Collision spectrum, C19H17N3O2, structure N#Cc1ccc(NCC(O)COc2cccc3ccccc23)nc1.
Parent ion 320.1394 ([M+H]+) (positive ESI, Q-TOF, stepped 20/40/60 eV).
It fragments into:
103.030 16 C6H3N2+
105.046 6 C6H5N2+
127.055 7 C10H7+
132.056 68 C7H6N3+
144.057 13 C8H6N3+
153.071 4 C12H9+
154.078 3 C12H10+
155.087 8 C12H11+
157.065 4 C11H9O+
158.072 13 C9H8N3+
176.083 100 C9H10N3O+
183.081 8 C13H11O+
302.131 6 C19H16N3O+
320.140 24 C19H18N3O2+
